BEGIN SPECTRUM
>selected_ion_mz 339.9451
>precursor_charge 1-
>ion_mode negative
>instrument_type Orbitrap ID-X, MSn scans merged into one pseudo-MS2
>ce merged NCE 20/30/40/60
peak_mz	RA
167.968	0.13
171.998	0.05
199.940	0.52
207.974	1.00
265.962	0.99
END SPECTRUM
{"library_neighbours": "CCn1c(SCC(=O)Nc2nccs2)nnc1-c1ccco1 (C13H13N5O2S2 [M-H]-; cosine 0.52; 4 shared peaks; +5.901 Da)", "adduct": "[M-H]-", "neutral_mass": "340.9518", "formula": "C12H8ClN3OS3", "smiles": "O=C(CSc1nc2cc(Cl)ccc2s1)Nc1nccs1"}
